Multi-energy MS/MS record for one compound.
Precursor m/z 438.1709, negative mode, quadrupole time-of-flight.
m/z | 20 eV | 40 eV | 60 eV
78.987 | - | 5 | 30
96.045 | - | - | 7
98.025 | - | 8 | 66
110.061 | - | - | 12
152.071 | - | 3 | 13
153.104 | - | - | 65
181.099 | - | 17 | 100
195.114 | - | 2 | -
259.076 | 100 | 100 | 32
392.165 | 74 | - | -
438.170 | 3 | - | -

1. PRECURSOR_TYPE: [M+HCOO]-
2. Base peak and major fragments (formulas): 392.165 C19H26N3O4S-; 181.099 C9H13N2O2-; 153.104 C8H13N2O-; 152.071 C8H10NO2-; 110.061 C6H8NO-; 98.025 C4H4NO2-; 78.987 CH3O2S-
3. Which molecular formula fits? C19H27N3O4S
4. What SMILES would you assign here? Cc1cccc(N2CC(C(=O)NC3CCN(S(C)(=O)=O)CC3)CC2=O)c1C
